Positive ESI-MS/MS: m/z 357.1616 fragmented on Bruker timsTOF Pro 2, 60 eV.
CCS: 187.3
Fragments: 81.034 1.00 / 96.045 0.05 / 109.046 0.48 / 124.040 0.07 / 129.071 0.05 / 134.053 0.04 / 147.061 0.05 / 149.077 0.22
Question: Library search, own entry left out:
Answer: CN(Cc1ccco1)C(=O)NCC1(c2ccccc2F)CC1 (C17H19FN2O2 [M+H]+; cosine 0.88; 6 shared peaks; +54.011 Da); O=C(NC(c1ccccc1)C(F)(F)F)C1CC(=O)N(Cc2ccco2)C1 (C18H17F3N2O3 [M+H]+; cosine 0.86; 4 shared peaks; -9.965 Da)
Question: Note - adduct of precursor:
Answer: [M+H]+
Question: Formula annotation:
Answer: C20H21FN2O3
Question: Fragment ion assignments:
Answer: 149.077 C10H10F+, 147.061 C10H8F+, 134.053 C9H7F+, 109.046 C7H6F+, 81.034 C5H5O+
Question: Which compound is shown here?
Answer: 4-[3-(4-fluorophenyl)pyrrolidine-1-carbonyl]-1-[(furan-2-yl)methyl]pyrrolidin-2-one
Question: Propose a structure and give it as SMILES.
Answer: O=C1CC(C(=O)N2CCC(c3ccc(F)cc3)C2)CN1Cc1ccco1
